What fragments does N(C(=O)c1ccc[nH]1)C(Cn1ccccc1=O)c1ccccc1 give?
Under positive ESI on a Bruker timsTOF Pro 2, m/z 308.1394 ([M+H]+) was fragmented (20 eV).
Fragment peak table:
major, above 30% of base peak | 198.0920, 213.1031, 215.1185
moderate, 5-30% | 94.0294, 120.0815, 241.0978
minor, below 5% | 197.1083, 308.1401
CCS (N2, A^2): 170.0
